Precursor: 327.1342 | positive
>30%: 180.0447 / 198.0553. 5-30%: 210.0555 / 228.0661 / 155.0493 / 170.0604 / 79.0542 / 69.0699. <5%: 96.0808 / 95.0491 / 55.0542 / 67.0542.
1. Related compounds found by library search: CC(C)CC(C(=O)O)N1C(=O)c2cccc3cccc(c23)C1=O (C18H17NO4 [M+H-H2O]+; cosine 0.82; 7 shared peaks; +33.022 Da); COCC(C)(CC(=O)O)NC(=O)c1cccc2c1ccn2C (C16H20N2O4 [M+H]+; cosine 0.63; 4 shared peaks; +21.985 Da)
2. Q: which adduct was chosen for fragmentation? [M+H]+
3. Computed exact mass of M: 326.1267
4. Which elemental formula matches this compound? C18H18N2O4
5. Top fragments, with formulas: 210.0555 C13H8NO2+, 198.0553 C12H8NO2+, 180.0447 C12H6NO+
6. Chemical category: Organoheterocyclic compounds > Isoquinolines and derivatives > Isoquinolones and derivatives
7. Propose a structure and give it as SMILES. O=C(CCCCCN1C(=O)c2cccc3cccc(c23)C1=O)NO
8. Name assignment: scriptaid
9. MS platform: Orbitrap ID-X
10. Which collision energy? 60% (normalized)
